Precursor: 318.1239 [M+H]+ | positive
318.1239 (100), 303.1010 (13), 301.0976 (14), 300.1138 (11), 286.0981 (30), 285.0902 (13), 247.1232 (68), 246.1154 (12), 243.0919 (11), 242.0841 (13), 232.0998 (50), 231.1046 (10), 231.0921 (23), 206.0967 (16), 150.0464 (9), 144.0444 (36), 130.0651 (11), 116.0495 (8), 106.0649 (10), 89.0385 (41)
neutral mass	317.1164
candidate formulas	C19H15N3O2 (+0.6 ppm), C10H24ClN3O4S (-3.1 ppm), C14H16ClN7 (+3.3 ppm); 26 CHNOPSFCl formulas within 5 ppm
formula	C19H15N3O2
fragments	247.1232 C17H15N2+, 232.0998 C16H12N2+, 144.0444 C9H6NO+
diagnostic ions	130.0651 = indolylmethyl (quinolinium)
class	Indoles and derivatives / N-alkylindoles
name	CP21R7
smiles	Cn1cc(C2=C(c3cccc(N)c3)C(=O)NC2=O)c2ccccc21
instrument	Orbitrap ID-X, MSn scans merged into one pseudo-MS2
collision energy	merged NCE 20/40/45/60
